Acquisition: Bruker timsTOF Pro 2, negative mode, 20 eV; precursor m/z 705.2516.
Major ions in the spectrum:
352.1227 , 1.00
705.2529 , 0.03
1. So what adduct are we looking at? [2M-H]-
2. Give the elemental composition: C17H23NO5S
3. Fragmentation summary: 352.1227 C17H22NO5S-
